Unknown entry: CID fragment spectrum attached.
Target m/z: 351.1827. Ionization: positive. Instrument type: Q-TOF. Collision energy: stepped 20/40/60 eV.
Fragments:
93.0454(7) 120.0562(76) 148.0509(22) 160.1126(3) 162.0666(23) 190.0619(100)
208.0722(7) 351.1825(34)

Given [M+H]+, one obtains M = 351.1827 - 1.0073 = 350.1754 Da.
Accurate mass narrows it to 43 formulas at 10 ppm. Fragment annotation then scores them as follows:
C17H23FN4O3 0.0 ppm, 100%
C15H25F3N4S +0.6 ppm, 100%
C20H22N4O2 +3.3 ppm, 100%
C17H26ClF3N2 +5.0 ppm, 99%
C13H19FN10O +7.7 ppm, 100%
Both C20H22N4O2 and C17H23FN4O3 annotate the same product ions, yet the formula is C20H22N4O2 (+3.3 ppm, RDBE 12).
Which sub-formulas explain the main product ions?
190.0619 C9H8N3O2+, loss of C11H15N
162.0666 C8H8N3O+, loss of C12H15NO
160.1126 C11H14N+, loss of C9H9N3O2
148.0509 C7H6N3O+, loss of C13H17NO
120.0562 C6H6N3+, loss of C14H17NO2
93.0454 C5H5N2+, loss of C15H18N2O2
Substructure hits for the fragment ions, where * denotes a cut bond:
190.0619 *C(=O)c1nc(-c2cnn(C)c2)oc1C
162.0666 *c1nc(-c2cnn(C)c2)oc1C
160.1126 *N1CCCc2ccc(C)c(C)c21
Formula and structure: C20H22N4O2; Cc1ccc2c(c1C)N(C(=O)c1nc(-c3cnn(C)c3)oc1C)CCC2
